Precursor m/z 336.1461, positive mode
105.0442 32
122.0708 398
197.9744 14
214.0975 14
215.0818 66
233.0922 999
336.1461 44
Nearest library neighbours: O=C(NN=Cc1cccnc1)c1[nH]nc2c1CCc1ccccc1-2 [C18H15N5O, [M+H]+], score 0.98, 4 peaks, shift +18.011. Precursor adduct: [M+H]+. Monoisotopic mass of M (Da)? 335.1382. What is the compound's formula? C18H17N5O2. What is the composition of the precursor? C18H18N5O2+. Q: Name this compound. 3-(3-ethoxyphenyl)-N'-(3-pyridinylmethylene)-1H-pyrazole-5-carbohydrazide. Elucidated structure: c1(-c2cc(C(=O)NN=Cc3cccnc3)[nH]n2)cccc(OCC)c1. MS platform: Orbitrap ID-X. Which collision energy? 30% (normalized).
